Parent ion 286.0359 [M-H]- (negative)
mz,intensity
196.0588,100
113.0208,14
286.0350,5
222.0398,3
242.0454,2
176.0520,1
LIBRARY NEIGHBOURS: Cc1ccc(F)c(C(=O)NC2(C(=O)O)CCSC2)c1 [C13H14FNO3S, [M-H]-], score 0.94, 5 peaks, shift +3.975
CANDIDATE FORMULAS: C12H11F2NO3S (+1.4 ppm), C15H13NOS2 (-2.4 ppm), C12H8F3NO4 (+9.2 ppm); 42 CHNOPSFCl formulas within 10 ppm
FORMULA: C12H11F2NO3S
SMILES: O=C(NC1(C(=O)O)CCSC1)c1cc(F)ccc1F
INSTRUMENT: Bruker timsTOF Pro 2
COLLISION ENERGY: 20 eV
CCS: 161.8
